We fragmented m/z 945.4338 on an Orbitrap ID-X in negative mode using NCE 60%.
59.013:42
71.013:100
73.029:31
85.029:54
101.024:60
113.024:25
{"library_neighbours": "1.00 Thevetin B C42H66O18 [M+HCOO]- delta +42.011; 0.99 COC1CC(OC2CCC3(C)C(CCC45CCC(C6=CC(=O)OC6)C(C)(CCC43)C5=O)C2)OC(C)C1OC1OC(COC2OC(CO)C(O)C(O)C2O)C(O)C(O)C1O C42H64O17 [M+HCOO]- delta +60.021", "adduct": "[M+HCOO]-", "formula": "C44H68O19", "groups": "ester, lactone, alcohol, methoxy, glycoside, steroid-type tetracycle", "name": "challenge-055", "smiles": "COC1CC(OC2CCC3(C)C(CCC4C3CCC3(C)C(C5=CC(=O)OC5)C(OC(C)=O)CC43O)C2)OC(C)C1OC1OC(COC2OC(CO)C(O)C(O)C2O)C(O)C(O)C1O", "main_genus": "Nerium"}
